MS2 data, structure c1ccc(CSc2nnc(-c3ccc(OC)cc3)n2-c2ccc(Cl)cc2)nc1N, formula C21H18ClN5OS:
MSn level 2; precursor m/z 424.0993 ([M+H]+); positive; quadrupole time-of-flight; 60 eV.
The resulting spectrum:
286.075, 311 / 271.052, 170 / 244.054, 80 / 243.055, 157 / 242.048, 261 / 153.022, 61 / 149.072, 79 / 139.033, 1000 / 137.018, 62 / 126.011, 75 / 122.007, 91 / 118.053, 105 / 117.046, 138 / 108.068, 159 / 107.061, 235 / 95.061, 127 / 91.042, 45 / 90.034, 59 / 80.050, 394 / 78.035, 44
CCS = 203.2
